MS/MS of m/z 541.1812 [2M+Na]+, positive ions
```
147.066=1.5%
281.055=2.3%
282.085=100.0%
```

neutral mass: 259.0957
formula: C13H13N3O3
instrument: Bruker timsTOF Pro 2
collision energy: 20/40/60 eV combined
ccs: 217.1
